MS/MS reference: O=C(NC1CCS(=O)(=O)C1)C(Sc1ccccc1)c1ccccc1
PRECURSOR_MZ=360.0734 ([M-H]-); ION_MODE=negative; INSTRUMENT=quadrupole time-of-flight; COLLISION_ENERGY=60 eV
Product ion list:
BIG PEAKS (over 30%): [122.0195 [C7H6S-]]
MID-SIZE PEAKS (5 to 30%): [199.0579 [C13H11S-] 198.0510 [C13H10S-] 121.0116 [C7H5S-] 77.0393 [C6H5-] 109.0111 [C6H5S-]]
SMALL PEAKS (up to 5%): [63.9611 [O2S-] 149.0071 [C8H5OS-]]
